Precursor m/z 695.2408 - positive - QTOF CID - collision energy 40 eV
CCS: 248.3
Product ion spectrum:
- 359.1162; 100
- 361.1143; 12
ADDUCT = [2M+Na]+
FORMULA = C15H20N4O3S
PRECURSOR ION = C30H40N8NaO6S2+
RDBE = 8
